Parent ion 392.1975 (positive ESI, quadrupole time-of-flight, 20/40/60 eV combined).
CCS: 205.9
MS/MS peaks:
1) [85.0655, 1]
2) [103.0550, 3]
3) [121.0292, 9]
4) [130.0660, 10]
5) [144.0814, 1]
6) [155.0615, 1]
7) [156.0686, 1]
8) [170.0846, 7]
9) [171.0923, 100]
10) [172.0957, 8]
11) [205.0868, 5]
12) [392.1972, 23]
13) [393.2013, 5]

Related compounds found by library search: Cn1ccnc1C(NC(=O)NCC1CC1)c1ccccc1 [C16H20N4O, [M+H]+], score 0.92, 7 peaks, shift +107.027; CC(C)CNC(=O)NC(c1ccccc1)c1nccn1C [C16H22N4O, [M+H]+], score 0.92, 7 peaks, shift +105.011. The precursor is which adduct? [M+H]+. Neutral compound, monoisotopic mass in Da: 391.1896. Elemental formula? C23H25N3O3. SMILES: Cn1ccnc1C(NC(=O)c1ccc(OCC2CCCO2)cc1)c1ccccc1.
